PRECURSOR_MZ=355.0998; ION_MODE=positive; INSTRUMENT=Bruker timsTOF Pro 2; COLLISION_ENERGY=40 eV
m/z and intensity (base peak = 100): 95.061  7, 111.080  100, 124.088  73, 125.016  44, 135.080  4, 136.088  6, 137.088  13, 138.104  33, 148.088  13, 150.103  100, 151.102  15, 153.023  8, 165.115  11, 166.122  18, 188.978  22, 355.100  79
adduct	[M+H]+
formula	C15H19ClN4O2S
smiles	CCc1nc2n(n1)CC(NS(=O)(=O)c1ccc(C)c(Cl)c1)CC2
